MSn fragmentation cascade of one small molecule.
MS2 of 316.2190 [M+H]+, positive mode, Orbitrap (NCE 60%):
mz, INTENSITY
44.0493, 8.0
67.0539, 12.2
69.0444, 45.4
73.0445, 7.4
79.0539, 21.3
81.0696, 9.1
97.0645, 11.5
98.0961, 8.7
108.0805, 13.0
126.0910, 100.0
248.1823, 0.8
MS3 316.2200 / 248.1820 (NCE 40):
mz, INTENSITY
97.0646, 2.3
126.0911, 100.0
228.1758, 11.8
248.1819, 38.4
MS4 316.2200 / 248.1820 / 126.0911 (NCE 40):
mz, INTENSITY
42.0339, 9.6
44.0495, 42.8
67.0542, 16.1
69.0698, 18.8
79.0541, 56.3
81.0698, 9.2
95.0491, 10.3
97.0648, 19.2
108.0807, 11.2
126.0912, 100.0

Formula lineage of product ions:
C16H28F2N3O+, minus C3H4N2 gives C13H24F2NO+, minus C6H12F2 gives C7H12NO+
1. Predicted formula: C16H27F2N3O
2. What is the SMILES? CCC(F)(F)C(C)(C)CNC1CC(Cn2ccnc2)CC1O
